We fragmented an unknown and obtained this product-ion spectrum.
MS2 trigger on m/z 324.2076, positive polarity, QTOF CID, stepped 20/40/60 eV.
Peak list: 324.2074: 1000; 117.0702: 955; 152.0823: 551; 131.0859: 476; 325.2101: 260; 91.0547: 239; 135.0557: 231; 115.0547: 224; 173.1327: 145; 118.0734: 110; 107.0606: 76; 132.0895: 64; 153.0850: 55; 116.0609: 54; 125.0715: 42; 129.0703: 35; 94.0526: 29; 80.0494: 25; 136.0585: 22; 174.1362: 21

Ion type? [M+H]+. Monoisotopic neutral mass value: 323.1998. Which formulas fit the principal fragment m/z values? 152.0823 C7H10N3O+, 135.0557 C7H7N2O+, 131.0859 C10H11+, 117.0702 C9H9+, 91.0547 C7H7+. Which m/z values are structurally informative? 91.0547 = benzyl/tropylium. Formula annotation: C20H25N3O. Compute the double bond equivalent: 10. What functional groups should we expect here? amide; benzene ring; pyrimidine. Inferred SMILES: CC1(C)CCc2ccccc2C(NC(=O)CCc2cncnc2)C1.
